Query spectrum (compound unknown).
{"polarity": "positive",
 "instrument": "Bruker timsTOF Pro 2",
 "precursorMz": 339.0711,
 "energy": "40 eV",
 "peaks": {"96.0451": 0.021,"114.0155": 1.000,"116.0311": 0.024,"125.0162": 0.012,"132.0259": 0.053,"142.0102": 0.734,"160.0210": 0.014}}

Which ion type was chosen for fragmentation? [M+H]+
Molecular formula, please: C16H13ClF2N2O2
Structural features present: amide; benzene ring; pyridine; pyrrolidine; aryl fluoride; aryl chloride
Suggested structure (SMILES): O=C(c1ncc(F)cc1F)N1CCC(Oc2cccc(Cl)c2)C1
What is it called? 2-[3-(3-chlorophenoxy)pyrrolidine-1-carbonyl]-3,5-difluoropyridine
